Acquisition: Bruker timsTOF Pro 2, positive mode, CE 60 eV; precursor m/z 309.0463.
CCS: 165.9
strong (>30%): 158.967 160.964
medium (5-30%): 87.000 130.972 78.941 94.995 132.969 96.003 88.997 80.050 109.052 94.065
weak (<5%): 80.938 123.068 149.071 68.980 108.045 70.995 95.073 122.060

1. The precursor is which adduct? [M+H]+
2. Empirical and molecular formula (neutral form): C14H13ClN2O2S
3. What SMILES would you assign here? s1cc(C)c(Cl)c1C(=O)N1CCOc2ncc(C)cc21
